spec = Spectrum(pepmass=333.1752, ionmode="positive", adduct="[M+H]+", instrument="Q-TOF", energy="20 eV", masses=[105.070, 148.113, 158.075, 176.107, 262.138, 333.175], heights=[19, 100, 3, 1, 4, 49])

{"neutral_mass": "332.1671", "formula": "C17H24N4OS", "smiles": "Cc1cccc(CN(C)CC(=O)Nc2nnc(CC(C)C)s2)c1", "name": "2-{methyl[(3-methylphenyl)methyl]amino}-N-[5-(2-methylpropyl)-1,3,4-thiadiazol-2-yl]acetamide"}
